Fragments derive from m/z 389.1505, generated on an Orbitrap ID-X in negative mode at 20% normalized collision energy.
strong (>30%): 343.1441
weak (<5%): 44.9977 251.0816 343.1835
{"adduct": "[M+HCOO]-", "neutral_mass": "344.1525", "precursor_ion": "C23H21N2O4-", "fragments": "343.1441 C22H19N2O2-", "neutral_losses": "CH2O2 (formic acid from the adduct) to 343.1441", "formula": "C22H20N2O2", "rdbe": "14", "groups": "amide, benzene ring", "smiles": "Cc1ccccc1C(=O)Nc1cccc(NC(=O)Cc2ccccc2)c1"}
